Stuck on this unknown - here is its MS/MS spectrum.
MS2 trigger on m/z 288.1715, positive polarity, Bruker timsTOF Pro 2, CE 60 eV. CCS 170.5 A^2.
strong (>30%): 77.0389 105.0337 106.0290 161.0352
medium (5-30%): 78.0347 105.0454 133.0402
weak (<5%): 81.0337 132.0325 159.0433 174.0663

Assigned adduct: [M+H]+. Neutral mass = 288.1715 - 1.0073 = 287.1642 Da.
Within 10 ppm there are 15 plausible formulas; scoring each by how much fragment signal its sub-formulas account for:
C9H21N9S +0.6 ppm, 49%
C16H21N3O2 +2.9 ppm, 100%
C13H25ClF3N +5.1 ppm, 41%
C11H22ClN7 +5.9 ppm, 94%
C9H18FN9O +8.3 ppm, 70%
We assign C16H21N3O2, which fits the MS/MS peaks best (+2.9 ppm; RDBE = 8).
Main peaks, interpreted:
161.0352 C8H5N2O2+, loss of C8H17N
133.0402 C7H5N2O+, loss of C9H17NO
105.0454 C6H5N2+, loss of C10H17NO2
78.0347 C5H4N+, loss of C11H18N2O2
Bond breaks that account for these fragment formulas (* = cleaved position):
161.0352 *C(=O)c1cc(-c2ccco2)[nH]n1
133.0402 *c1cc(-c2ccco2)[nH]n1
Formula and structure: C16H21N3O2; CN(CC1CCCCC1)C(=O)c1cc(-c2ccco2)[nH]n1
